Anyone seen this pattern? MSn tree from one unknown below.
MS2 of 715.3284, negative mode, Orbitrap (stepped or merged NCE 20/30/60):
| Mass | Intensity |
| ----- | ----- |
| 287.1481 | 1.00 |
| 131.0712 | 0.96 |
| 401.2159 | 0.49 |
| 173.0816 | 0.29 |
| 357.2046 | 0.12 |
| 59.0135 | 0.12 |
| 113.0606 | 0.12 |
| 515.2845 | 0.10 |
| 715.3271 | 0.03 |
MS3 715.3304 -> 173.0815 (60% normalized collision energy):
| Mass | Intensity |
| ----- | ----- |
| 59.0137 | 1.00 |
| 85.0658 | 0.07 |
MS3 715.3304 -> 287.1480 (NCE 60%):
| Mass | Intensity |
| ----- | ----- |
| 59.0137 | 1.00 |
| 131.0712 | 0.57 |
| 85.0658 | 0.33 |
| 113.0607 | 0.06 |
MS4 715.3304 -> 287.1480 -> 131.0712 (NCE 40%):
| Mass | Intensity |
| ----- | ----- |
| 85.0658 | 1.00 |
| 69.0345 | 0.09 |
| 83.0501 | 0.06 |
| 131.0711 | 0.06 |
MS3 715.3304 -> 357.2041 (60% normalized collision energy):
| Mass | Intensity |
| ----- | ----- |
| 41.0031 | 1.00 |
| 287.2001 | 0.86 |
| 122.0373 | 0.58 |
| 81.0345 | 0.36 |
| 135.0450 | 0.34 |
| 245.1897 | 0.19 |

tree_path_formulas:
C32H56ClO15- -(C24H43ClO11)-> C8H13O4-
C32H56ClO15- -(C18H33ClO9)-> C14H23O6- -(C8H12O3)-> C6H11O3-
Question: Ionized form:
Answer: [M+Cl]-
Question: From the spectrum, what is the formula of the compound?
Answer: C32H56O15
Question: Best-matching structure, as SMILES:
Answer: CCC(C)C(OC(C)=O)C(=O)OC(C(=O)OC(C(=O)OC(C(=O)OCC(O)C(O)C(O)C(O)CO)C(C)CC)C(C)CC)C(C)CC
